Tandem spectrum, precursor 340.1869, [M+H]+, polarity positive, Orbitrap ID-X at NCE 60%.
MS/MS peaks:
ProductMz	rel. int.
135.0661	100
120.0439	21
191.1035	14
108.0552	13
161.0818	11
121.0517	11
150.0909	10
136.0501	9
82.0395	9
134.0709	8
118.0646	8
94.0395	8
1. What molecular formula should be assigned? C17H21N7O
2. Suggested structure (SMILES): CCn1nnc2c(N3CCN(c4ccccc4OC)CC3)ncnc21
